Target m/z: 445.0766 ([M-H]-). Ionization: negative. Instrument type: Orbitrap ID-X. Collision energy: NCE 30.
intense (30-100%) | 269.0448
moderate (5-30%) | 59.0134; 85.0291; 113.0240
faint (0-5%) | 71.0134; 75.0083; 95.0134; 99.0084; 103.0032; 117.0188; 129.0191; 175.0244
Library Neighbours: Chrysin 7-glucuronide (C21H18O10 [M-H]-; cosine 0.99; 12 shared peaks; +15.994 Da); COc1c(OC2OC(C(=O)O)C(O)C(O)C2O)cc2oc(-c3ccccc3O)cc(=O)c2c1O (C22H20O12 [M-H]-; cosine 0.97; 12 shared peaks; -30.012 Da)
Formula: C21H18O11
Np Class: Shikimates and Phenylpropanoids / Flavonoids
Smiles: O=C(O)C1OC(Oc2cc(O)c3c(=O)cc(-c4ccc(O)cc4)oc3c2)C(O)C(O)C1O
Name: apigenin-7-O-glucuronide
Reported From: Tanacetum parthenium, Scutellaria baicalensis and others
